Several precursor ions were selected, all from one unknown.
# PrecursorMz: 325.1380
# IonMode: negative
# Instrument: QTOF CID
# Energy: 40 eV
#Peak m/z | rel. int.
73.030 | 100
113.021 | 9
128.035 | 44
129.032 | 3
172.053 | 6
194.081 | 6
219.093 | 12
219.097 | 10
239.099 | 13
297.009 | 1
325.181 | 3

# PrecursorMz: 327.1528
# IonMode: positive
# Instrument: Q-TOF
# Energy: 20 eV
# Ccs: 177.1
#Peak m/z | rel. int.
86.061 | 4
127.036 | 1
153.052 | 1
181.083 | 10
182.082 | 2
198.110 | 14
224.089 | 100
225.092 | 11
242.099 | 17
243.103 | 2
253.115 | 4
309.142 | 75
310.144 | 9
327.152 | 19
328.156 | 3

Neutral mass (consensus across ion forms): 326.1453 from 325.1380 as [M-H]-, 326.1455 from 327.1528 as [M+H]+
From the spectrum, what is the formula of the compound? C16H20F2N2O3. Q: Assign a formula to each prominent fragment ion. from the [M+H]+ precursor, 309.142 C16H19F2N2O2+; 224.089 C12H12F2NO+; 198.110 C11H14F2N+; 181.083 C11H11F2+; 86.061 C4H8NO+. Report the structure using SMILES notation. CC(CNC(=O)N1CCC(c2cccc(F)c2F)CC1)C(=O)O.
